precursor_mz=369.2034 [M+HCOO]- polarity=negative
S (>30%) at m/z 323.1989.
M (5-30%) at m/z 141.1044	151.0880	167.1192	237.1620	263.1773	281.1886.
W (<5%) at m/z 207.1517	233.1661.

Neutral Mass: 324.2049
Formula: C17H28N2O4
Fragments: 323.1989 C17H27N2O4-, 281.1886 C15H25N2O3-, 263.1773 C15H23N2O2-, 237.1620 C13H21N2O2-, 233.1661 C14H21N2O-, 167.1192 C9H15N2O-, 151.0880 C8H11N2O-, 141.1044 C7H13N2O-
Neutral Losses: CH2O2 (formic acid from the adduct) to 323.1989
Smiles: CC(=O)NC1(C(=O)NC2CC(O)C23CCOCC3)CCCCC1
Name: 1-acetamido-N-[(1R,3R)-3-hydroxy-7-oxaspiro[3.5]nonan-1-yl]cyclohexane-1-carboxamide
Instrument: Bruker timsTOF Pro 2
Collision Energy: 20/40/60 eV combined
Ccs: 184.8
